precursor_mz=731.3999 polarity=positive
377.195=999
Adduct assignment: [2M+Na]+
What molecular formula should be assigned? C20H26N4O2
What's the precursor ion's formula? C40H52N8NaO4+
Major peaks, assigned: 377.195 C20H26N4NaO2+
Which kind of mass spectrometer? Bruker timsTOF Pro 2
Collision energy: 20/40/60 eV combined
Collision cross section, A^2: 282.4
